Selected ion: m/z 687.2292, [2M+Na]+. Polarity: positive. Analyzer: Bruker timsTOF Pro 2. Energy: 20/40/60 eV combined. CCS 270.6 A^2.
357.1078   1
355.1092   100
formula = C17H20N2O3S
rdbe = 9
